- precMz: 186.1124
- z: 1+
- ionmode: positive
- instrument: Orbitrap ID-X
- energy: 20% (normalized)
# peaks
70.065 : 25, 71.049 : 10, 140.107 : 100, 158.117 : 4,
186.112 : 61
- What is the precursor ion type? [M+H]+
- Which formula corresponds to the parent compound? C9H15NO3
- What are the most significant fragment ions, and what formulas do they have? 158.117 C8H16NO2+, 140.107 C8H14NO+, 71.049 C4H7O+, 70.065 C4H8N+
- Annotated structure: O=C(O)C1NCCC1C1CCCO1
